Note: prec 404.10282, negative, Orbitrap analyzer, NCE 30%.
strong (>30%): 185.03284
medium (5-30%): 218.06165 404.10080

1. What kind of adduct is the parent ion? [M-H]-
2. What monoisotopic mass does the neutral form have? 405.1100
3. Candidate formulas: C20H15F4N3O2 (+0.1 ppm), C10H22ClFN7O5P (+2.1 ppm), C17H16F5N3O3 (-2.7 ppm), C18H20N3O6P (+2.8 ppm), C10H22ClF5N5O2P (-4.7 ppm); 86 CHNOPSFCl formulas within 5 ppm
4. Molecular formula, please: C20H15F4N3O2
5. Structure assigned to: (R)-UT-155
6. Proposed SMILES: CC(O)(Cn1ccc2cc(F)ccc21)C(=O)Nc1ccc(C#N)c(C(F)(F)F)c1
